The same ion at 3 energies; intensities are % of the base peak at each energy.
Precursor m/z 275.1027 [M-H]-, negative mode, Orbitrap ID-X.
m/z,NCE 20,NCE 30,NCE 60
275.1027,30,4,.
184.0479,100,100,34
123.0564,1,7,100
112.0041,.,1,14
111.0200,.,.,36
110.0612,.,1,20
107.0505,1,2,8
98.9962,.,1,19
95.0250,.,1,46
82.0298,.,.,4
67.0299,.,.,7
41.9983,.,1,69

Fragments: 123.0564 C6H7N2O-, 112.0041 C4H2NO3-, 111.0200 C4H3N2O2-, 110.0612 C6H8NO-, 98.9962 C3HNO3-, 95.0250 C4H3N2O-, 41.9983 CNO-
Formula: C14H16N2O4
Smiles: O=C(O)C1CCC2CN1C(=O)N2OCc1ccccc1
